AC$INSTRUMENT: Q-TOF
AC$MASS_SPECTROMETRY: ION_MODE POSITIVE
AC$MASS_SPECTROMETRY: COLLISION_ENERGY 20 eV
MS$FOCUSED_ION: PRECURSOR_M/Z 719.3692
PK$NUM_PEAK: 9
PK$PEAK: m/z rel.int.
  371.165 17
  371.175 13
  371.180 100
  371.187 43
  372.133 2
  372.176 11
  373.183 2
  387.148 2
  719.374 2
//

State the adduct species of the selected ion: [2M+Na]+
Which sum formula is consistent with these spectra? C16H24N6O3
Product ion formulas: 371.180 C16H24N6NaO3+
